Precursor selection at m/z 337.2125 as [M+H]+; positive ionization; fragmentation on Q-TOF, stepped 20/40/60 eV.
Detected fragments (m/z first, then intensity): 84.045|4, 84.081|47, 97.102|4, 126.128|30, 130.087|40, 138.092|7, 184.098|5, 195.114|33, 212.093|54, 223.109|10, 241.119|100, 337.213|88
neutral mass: 336.2049
precursor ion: C18H29N2O4+
fragments: 241.119 C11H17N2O4+; 212.093 C10H14NO4+; 84.081 C5H10N+
diagnostic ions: 84.081 = tetrahydropyridinium (piperidine type)
formula: C18H28N2O4
rdbe: 6
groups: carboxylic acid; amide; lactam; piperidine
smiles: O=C(O)C1CCCCN1C(=O)C1CC(=O)N(C2CCCCCC2)C1
